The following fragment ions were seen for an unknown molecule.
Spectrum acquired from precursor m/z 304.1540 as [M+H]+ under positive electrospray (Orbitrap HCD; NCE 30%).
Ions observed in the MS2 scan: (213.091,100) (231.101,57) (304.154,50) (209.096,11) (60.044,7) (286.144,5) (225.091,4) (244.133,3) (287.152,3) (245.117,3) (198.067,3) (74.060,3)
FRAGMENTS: 286.144 C17H20NO3+, 244.133 C15H18NO2+, 231.101 C14H15O3+, 225.091 C15H13O2+, 213.091 C14H13O2+, 209.096 C15H13O+, 60.044 C2H6NO+
FORMULA: C17H21NO4
RDBE: 8
NP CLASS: Alkaloids > Tyrosine alkaloids
GROUPS: alcohol; methoxy; benzene ring
SMILES: COc1ccc2c3c1OC1CC(O)C=CC31CC[N+](C)([O-])C2
NAME: Galanthamine N-Oxide
